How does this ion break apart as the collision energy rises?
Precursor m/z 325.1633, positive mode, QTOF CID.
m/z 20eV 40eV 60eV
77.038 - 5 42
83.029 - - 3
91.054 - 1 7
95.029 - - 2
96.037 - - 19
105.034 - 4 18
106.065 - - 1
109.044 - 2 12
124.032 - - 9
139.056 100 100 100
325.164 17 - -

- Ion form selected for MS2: [M+Na]+
- What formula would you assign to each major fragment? 105.034 C7H5O+, 77.038 C6H5+
- Anyone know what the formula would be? C16H22N4O2
- Putative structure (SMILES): COc1ccccc1C(C)NC(=O)CNCCn1cccn1
